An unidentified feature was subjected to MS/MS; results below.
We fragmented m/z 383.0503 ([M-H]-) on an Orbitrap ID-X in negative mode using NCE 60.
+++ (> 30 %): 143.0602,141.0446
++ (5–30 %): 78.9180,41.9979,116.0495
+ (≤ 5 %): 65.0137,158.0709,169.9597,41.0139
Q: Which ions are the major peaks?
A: 143.0602 C9H7N2-, 141.0446 C9H5N2-, 78.9180 Br-
Q: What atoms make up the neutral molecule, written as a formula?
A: C18H17BrN4O
Q: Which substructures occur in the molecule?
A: amide; aniline nitrogen; benzene ring; indole; aryl bromide
Q: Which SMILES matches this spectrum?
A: CC(Nc1ccc(Br)cc1)C(=O)NN=Cc1c[nH]c2ccccc12
